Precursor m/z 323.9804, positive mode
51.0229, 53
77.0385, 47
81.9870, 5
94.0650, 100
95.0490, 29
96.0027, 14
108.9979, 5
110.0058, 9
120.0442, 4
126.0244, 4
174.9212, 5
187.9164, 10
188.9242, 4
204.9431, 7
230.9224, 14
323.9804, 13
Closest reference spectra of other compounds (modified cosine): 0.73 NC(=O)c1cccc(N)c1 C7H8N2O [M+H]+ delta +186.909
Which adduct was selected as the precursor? [M+H]+
What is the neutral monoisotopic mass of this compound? 322.9728
Elemental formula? C12H10BrN3OS
State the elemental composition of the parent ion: C12H11BrN3OS+
Which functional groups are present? urea, benzene ring, thiophene, aryl bromide
Structure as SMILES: O=C(NN=Cc1ccc(Br)s1)Nc1ccccc1
MS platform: Orbitrap ID-X, MSn scans merged into one pseudo-MS2
Collision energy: merged NCE 20/30/40/60
